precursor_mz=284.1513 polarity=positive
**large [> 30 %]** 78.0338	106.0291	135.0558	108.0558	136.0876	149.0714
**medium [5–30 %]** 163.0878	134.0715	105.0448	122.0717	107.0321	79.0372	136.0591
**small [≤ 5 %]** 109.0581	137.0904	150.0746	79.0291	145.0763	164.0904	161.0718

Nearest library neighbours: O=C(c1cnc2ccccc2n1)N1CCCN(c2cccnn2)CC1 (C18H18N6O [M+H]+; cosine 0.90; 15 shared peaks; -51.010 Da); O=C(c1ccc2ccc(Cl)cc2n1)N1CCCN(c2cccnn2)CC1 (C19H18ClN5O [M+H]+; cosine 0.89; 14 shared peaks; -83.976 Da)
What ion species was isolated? [M+H]+
Formula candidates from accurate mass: C12H18FN5O2 (-1.5 ppm), C15H17N5O (+2.5 ppm), C11H22FNO6 (+3.2 ppm), C9H19F2N5O3 (-5.6 ppm); 17 CHNOPSFCl formulas within 10 ppm
Determine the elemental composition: C15H17N5O
Annotated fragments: 136.0876 C7H10N3+; 135.0558 C7H7N2O+; 108.0558 C5H6N3+; 106.0291 C6H4NO+; 78.0338 C5H4N+
What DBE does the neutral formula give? 10
Report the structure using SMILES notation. c1(C(=O)N2CCCN(c3ncccn3)CC2)ccccn1
Instrument: Bruker timsTOF Pro 2
Energy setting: 40 eV
Collision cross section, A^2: 157.4
